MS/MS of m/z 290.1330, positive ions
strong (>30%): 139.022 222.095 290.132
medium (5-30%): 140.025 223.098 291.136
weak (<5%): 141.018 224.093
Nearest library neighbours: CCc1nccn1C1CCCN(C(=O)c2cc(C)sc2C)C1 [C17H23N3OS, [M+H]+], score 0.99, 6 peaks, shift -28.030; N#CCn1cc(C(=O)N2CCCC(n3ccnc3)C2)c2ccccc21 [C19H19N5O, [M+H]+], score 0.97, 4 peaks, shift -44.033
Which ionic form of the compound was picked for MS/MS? [M+H]+
Formulas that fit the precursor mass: C10H14F3N7 (-1.9 ppm), C15H19N3OS (+2.9 ppm), C13H21FNO3P (+4.9 ppm), C10H19F4N3S (+7.4 ppm), C12H23N3OS2 (-8.8 ppm); 27 CHNOPSFCl formulas within 10 ppm
Molecular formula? C15H19N3OS
Fragment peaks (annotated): 222.095 C12H16NOS+, 139.022 C7H7OS+
Structural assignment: Cc1cc(C(=O)N2CCCC(n3ccnc3)C2)c(C)s1
Title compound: 1-(2,5-dimethylthiophene-3-carbonyl)-3-(1H-imidazol-1-yl)piperidine
MS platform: Bruker timsTOF Pro 2
Energy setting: 20 eV
Collision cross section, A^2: 169.0
